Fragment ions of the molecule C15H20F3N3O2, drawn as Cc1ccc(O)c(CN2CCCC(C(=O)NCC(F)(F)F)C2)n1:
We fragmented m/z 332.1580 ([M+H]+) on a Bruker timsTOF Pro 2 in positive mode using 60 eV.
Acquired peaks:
122.0606 (100, C7H8NO+), 94.0657 (98, C6H8N+), 84.0813 (28, C5H10N+), 106.0103 (15, C3H2F2NO+), 126.0164 (11, C3H3F3NO+), 93.0578 (10, C6H7N+), 182.0796 (8, C7H11F3NO+), 180.0636 (6, C7H9F3NO+), 95.0498 (3), 112.0763 (3, C6H10NO+), 77.0389 (2, C6H5+)
